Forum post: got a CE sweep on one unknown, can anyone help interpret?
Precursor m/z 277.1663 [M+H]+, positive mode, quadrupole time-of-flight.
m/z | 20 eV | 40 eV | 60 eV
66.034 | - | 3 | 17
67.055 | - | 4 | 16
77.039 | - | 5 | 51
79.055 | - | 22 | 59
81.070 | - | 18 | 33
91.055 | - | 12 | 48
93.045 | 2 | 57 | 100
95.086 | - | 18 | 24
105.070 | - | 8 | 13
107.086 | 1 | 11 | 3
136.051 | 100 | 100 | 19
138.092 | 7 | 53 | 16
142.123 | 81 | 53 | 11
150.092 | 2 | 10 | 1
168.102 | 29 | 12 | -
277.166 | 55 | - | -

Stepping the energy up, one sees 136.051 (C6H6N3O+) lose its lead to 93.045 (C5H5N2+).
Question: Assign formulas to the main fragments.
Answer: 168.102 C9H14NO2+; 142.123 C8H16NO+; 138.092 C8H12NO+; 136.051 C6H6N3O+; 107.086 C8H11+; 105.070 C8H9+; 95.086 C7H11+; 93.045 C5H5N2+
Question: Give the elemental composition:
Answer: C14H20N4O2
Question: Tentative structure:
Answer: c1cnc(CNC(=O)N2CCC3(CCOCC3)C2)nc1
